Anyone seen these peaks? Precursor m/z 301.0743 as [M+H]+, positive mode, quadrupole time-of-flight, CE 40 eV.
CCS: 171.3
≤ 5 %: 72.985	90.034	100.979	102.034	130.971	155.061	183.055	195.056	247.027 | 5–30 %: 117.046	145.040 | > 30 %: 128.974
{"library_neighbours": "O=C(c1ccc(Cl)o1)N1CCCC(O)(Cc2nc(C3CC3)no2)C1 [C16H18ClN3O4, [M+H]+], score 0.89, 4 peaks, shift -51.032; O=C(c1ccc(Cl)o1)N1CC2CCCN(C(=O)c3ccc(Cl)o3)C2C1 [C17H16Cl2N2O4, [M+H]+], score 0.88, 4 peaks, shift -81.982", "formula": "C16H13ClN2O2", "smiles": "N#Cc1cccc(N(C(=O)c2ccc(Cl)o2)C2CCC2)c1"}
